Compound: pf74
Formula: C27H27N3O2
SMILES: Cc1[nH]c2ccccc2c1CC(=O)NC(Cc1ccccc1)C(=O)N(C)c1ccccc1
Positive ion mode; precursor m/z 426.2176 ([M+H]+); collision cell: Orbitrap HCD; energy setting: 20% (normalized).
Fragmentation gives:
108.0803 7
120.0803 72
144.0804 40
291.1493 100
319.1443 10
